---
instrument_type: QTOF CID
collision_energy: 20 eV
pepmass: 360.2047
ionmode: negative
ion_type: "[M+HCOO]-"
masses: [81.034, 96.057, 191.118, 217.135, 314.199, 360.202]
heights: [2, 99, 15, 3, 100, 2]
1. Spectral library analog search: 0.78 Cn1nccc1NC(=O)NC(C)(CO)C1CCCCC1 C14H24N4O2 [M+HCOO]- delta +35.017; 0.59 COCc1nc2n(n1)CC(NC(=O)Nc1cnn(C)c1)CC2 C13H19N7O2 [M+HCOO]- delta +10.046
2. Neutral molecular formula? C17H25N5O
3. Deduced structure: C(Cn1cnnc1CC)NC(=O)NCc1c(C)cc(C)cc1C
